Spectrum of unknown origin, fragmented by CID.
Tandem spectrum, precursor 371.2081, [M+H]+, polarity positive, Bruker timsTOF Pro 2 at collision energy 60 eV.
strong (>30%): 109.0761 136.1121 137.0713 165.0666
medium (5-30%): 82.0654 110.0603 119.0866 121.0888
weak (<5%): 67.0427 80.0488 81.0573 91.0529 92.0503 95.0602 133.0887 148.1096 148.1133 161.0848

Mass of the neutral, [M+H]+ basis: 371.2081 - 1.0073 = 370.2008 Da
Mass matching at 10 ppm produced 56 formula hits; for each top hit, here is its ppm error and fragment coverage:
C20H26N4O3 +0.9 ppm, 99%
C13H26N10OS -1.0 ppm, 99%
C17H27FN4O4 -2.2 ppm, 99%
C15H27ClN8O +3.2 ppm, 99%
C18H31N2O4P -3.6 ppm, 99%
Coverage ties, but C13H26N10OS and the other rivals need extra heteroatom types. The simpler C20H26N4O3 is right (+0.9 ppm; RDBE 10).
Breaking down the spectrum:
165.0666 C8H9N2O2+, loss of C12H18N2O
137.0713 C7H9N2O+, loss of C13H18N2O2
136.1121 C9H14N+, loss of C11H13N3O3
121.0888 C8H11N+, loss of C12H16N3O3
119.0866 C9H11+, loss of C11H16N4O3
110.0603 C6H8NO+, loss of C14H19N3O2
109.0761 C6H9N2+, loss of C14H18N2O3
92.0503 C6H6N+, loss of C14H21N3O3
82.0654 C5H8N+, loss of C15H19N3O3
Structural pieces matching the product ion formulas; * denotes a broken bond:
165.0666 *C(=O)Nc1c(C)ccn(C)c1=O
137.0713 *Nc1c(C)ccn(C)c1=O
136.1121 *Nc1c(C)cc(C)cc1C
119.0866 *c1c(C)cc(C)cc1C
These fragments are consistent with 2-{[(1,4-dimethyl-2-oxo-1,2-dihydropyridin-3-yl)carbamoyl](methyl)amino}-N-(2,4,6-trimethylphenyl)acetamide, C20H26N4O3 (Cc1cc(C)c(NC(=O)CN(C)C(=O)Nc2c(C)ccn(C)c2=O)c(C)c1).
